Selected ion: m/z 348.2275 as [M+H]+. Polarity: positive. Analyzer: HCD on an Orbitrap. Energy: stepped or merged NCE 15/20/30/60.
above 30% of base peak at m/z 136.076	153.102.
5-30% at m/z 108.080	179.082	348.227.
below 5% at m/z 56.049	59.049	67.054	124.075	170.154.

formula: C19H29N3O3
smiles: Cc1ccc(CNC(=O)NC2CCC3(CCOCC3)CC2)c(=O)n1C
